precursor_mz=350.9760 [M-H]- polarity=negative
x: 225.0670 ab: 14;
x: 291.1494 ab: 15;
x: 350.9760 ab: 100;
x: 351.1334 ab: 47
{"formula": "C15H10Cl2N2O2S", "smiles": "COc1cc(-n2c(=S)[nH]c3ccccc3c2=O)c(Cl)cc1Cl", "name": "Mdivi-1", "instrument": "Orbitrap ID-X", "collision_energy": "NCE 15/20/60 merged"}
